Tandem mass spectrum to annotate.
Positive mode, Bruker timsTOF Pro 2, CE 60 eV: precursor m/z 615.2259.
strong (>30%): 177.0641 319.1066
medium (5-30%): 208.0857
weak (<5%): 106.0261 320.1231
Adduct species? [2M+Na]+. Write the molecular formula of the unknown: C14H17FN2O4. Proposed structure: C1C(OC)CC(C(N)=O)N1C(=O)COc1ccccc1F. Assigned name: (2S,4S)-1-[2-(2-fluorophenoxy)acetyl]-4-methoxypyrrolidine-2-carboxamide.
